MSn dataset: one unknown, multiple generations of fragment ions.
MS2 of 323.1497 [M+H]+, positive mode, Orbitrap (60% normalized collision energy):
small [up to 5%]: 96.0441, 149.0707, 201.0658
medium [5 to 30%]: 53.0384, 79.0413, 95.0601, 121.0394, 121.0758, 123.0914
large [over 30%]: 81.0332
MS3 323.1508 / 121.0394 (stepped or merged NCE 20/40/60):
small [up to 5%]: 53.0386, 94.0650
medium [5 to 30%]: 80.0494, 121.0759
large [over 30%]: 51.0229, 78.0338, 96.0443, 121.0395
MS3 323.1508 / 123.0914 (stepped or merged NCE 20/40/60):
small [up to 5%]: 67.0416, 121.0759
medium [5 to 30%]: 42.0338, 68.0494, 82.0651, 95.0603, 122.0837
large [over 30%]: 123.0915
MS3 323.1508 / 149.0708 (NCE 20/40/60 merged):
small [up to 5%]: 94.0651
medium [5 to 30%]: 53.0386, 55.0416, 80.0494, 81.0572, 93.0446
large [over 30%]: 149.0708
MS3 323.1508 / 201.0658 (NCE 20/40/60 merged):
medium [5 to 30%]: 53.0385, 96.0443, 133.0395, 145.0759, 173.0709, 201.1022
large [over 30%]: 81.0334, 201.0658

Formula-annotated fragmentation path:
C18H19N4O2+, minus C12H14N2O gives C6H5N2O+
C18H19N4O2+, minus C11H8N2O2 gives C7H11N2+
C18H19N4O2+, minus C10H10N2O gives C8H9N2O+
C18H19N4O2+, minus C7H10N2 gives C11H9N2O2+
Neutral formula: C18H18N4O2. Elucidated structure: Cn1nc2c(c1C(=O)N(Cc1ccco1)c1ccccn1)CCC2.
